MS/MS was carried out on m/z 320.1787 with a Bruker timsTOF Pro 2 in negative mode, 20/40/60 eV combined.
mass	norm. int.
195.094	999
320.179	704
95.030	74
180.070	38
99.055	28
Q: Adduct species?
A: [M-H]-
Q: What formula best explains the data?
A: C17H24FN3O2
Q: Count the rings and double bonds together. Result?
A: 7
Q: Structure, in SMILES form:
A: CC(NC(=O)CNC(=O)CN1CCCC1C)c1ccc(F)cc1
Q: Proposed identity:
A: N-[1-(4-fluorophenyl)ethyl]-2-[2-(2-methylpyrrolidin-1-yl)acetamido]acetamide
